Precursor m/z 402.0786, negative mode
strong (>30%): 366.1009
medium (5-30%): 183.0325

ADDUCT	[M+Cl]-
FORMULA	C20H18ClN3O2
SMILES	O=C(CCc1ccc2ccccc2n1)NCC(=O)Nc1ccc(Cl)cc1
NAME	N-{[(4-chlorophenyl)carbamoyl]methyl}-3-(quinolin-2-yl)propanamide
INSTRUMENT	Orbitrap ID-X
COLLISION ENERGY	20% (normalized)
